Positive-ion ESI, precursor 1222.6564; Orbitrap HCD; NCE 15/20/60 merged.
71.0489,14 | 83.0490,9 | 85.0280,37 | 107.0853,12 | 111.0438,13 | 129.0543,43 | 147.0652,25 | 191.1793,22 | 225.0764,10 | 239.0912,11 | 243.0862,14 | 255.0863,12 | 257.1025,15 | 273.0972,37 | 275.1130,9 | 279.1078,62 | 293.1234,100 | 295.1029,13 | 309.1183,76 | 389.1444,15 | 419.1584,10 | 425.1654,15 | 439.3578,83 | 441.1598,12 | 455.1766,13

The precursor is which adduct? [M+NH4]+. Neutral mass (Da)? 1204.6241. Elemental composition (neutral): C59H96O25. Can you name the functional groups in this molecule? ester; alcohol; glycoside. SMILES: CC1OC(OC2C(CO)OC(OC(=O)C34CCC(C)(C)CC3C3=CCC5C6(C)CCC(OC7OCC(O)C(O)C7OC7OC(CO)C(O)C(O)C7OC7OC(C)C(O)C(O)C7O)C(C)(C)C6CCC5(C)C3(C)CC4)C(O)C2O)C(O)C(O)C1O.
